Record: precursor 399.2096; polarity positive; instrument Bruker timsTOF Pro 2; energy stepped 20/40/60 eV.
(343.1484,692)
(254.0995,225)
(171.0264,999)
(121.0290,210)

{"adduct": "[M+H]+", "candidate_formulas": "C20H28F2N2O4 (+1.5 ppm), C17H35ClN2O4S (+4.3 ppm), C28H27FO (-5.7 ppm), C17H30ClF3N4O (-9.3 ppm); 82 CHNOPSFCl formulas within 10 ppm", "formula": "C20H28F2N2O4", "fragments": "343.1484 C16H21F2N2O4+, 254.0995 C13H14F2NO2+, 171.0264 C8H5F2O2+", "smiles": "CN(CC(=O)OC(C)(C)C)C1CCN(C(=O)c2ccc(OC(F)F)cc2)CC1"}
